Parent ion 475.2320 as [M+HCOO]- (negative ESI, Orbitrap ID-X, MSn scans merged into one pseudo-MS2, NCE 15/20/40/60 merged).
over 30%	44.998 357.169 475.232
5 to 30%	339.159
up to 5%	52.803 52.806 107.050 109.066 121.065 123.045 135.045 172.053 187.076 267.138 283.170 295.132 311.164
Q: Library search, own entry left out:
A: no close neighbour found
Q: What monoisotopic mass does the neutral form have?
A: 430.2355
Q: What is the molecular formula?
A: C25H34O6
Q: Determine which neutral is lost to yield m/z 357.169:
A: C5H10O3
Q: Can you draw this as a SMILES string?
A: CCCC1OC2CC3C4CCC5=CC(=O)C=CC5(C)C4C(O)CC3(C)C2(C(=O)CO)O1
Q: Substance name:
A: budesonide
